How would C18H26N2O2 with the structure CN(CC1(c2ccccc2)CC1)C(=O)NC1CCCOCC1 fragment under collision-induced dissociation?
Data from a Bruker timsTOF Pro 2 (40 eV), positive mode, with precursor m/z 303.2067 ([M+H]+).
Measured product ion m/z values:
91.0553[55] (C7H7+)
103.0552[24] (C8H7+)
129.0709[20] (C10H9+)
131.0868[100] (C10H11+)
133.0894[40] (C9H11N+)
160.1136[23] (C11H14N+)
162.1287[57] (C11H16N+)
188.1081[47] (C12H14NO+)
Ion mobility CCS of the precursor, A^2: 167.9
